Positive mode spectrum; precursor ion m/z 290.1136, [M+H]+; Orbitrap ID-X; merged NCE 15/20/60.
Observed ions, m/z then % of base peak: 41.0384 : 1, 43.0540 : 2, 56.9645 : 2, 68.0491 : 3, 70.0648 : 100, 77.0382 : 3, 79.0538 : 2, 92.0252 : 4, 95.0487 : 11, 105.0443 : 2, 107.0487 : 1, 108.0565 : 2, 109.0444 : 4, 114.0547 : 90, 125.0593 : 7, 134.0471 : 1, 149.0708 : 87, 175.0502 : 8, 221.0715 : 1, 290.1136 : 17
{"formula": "C14H15N3O4", "groups": "carboxylic acid; methoxy; aniline nitrogen; benzene ring; pyrrolidine", "smiles": "COc1cccc(-c2noc(N3CCCC3C(=O)O)n2)c1"}
